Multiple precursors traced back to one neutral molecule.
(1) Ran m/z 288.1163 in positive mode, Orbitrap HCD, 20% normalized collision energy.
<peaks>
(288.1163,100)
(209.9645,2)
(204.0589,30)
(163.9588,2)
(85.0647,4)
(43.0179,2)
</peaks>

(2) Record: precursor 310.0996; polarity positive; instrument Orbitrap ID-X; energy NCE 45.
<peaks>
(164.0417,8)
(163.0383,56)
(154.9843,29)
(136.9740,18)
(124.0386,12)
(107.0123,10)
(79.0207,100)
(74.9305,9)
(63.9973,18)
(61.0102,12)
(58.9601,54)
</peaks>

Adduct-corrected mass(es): 287.1090 from 288.1163 as [M+H]+, 287.1104 from 310.0996 as [M+Na]+.
MolecularFormula:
C15H17N3OS
Write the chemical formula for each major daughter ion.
from the [M+H]+ precursor, 204.0589 C10H10N3S+, 85.0647 C5H9O+
2D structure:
Cc1cc(SCC2CCCO2)nc(-c2ccccn2)n1
